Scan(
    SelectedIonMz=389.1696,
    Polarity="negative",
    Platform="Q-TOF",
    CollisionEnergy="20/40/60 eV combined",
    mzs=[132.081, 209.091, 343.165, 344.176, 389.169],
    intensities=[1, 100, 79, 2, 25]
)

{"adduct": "[M+HCOO]-", "candidate_formulas": "C17H23F3N2O2 (+0.7 ppm), C11H26ClFN6O3 (-7.3 ppm), C15H25FN4O2S (+9.2 ppm); 49 CHNOPSFCl formulas within 10 ppm", "formula": "C17H23F3N2O2", "smiles": "O=C(NC(CO)Cc1ccccc1)NC1CCCC(C(F)(F)F)C1"}
